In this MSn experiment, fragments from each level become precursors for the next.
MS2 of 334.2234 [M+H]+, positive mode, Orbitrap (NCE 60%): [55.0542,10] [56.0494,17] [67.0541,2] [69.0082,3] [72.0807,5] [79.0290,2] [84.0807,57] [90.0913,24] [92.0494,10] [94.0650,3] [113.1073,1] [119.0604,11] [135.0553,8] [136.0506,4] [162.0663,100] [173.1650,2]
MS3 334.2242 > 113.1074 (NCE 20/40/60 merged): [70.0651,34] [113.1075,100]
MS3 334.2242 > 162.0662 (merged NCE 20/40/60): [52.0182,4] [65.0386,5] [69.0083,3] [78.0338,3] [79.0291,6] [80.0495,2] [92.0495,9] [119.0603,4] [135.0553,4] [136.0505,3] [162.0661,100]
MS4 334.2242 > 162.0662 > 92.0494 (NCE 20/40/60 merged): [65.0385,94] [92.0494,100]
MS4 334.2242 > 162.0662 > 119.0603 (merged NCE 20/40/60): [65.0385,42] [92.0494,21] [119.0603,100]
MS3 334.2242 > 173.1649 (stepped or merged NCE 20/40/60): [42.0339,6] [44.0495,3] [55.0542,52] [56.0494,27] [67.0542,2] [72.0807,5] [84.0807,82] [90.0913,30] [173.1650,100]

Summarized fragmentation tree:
C17H28N5O2+ -(C11H15N3O2)-> C6H13N2+
C17H28N5O2+ -(C9H20N2O)-> C8H8N3O+ -(C2H2N2O)-> C6H6N+
C17H28N5O2+ -(C9H20N2O)-> C8H8N3O+ -(CHNO)-> C7H7N2+
C17H28N5O2+ -(C8H7N3O)-> C9H21N2O+
1. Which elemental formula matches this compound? C17H27N5O2
2. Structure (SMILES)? CN(CCCO)C1CCN(C(=O)Nc2ccc(C3CC3)nn2)CC1
